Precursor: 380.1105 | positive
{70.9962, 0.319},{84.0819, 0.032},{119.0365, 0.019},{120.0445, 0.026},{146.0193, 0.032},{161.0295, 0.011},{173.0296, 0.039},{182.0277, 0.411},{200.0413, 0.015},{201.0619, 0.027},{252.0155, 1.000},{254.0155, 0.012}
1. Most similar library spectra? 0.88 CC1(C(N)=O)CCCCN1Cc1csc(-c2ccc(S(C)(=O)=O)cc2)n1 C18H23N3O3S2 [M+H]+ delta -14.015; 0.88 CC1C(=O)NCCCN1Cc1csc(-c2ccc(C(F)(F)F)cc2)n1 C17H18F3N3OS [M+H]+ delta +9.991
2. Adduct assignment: [M+H]+
3. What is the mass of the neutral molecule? 379.1024
4. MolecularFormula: C17H21N3O3S2
5. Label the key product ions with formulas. 252.0155 C11H10NO2S2+; 84.0819 C5H10N+
6. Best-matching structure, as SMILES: c1cc(-c2nc(CN3CCCNC(=O)C3C)cs2)ccc1S(C)(=O)=O
7. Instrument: Bruker timsTOF Pro 2
8. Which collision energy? 60 eV
9. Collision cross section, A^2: 194.3
